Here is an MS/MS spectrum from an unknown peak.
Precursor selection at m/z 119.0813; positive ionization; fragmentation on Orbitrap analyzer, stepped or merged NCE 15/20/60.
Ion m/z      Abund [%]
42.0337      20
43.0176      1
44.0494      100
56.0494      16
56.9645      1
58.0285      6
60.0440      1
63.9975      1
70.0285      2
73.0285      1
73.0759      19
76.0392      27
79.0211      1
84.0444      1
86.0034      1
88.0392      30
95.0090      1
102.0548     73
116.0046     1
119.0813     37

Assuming [M+H]+, what neutral mass results? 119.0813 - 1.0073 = 118.0740 Da.
Single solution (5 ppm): C4H10N2O2, -1.7 ppm, RDBE 1.
Annotated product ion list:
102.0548 C4H8NO2+, loss of ammonia (H3N)
88.0392 C3H6NO2+, loss of methylamine (CH5N)
76.0392 C2H6NO2+, loss of C2H5N
73.0759 C3H9N2+, loss of formic acid (or H2O + CO) (CH2O2)
58.0285 C2H4NO+, loss of C2H7NO
56.0494 C3H6N+, loss of CH5NO2
44.0494 C2H6N+, loss of glycine (C2H5NO2)
42.0337 C2H4N+, loss of C2H7NO2
Bond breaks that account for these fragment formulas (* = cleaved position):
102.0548 *C(CNC)C(=O)O
88.0392 *CC(N)C(=O)O
76.0392 *C(N)C(=O)O
73.0759 *C(N)CNC
Spectrum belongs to alpha-Amino-beta-methylaminopropionic acid (C4H10N2O2); structure given as CNCC(N)C(=O)O.
What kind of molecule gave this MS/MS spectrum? Organic acids and derivatives / Carboxylic acids and derivatives
What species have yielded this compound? Cycas circinalis, Cycas revoluta
